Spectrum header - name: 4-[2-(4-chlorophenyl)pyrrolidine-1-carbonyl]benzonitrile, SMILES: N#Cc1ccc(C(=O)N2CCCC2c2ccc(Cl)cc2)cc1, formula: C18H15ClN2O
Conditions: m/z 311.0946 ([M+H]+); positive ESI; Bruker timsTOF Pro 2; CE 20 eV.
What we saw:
125.016 (2, C7H6Cl+), 129.071 (4, C10H9+), 130.030 (100, C8H4NO+), 130.078 (3, C10H10+), 147.056 (7, C8H7N2O+), 159.056 (13), 165.047 (57, C10H10Cl+), 199.087 (18, C12H11N2O+), 311.095 (53, C18H16ClN2O+)
CCS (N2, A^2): 177.1
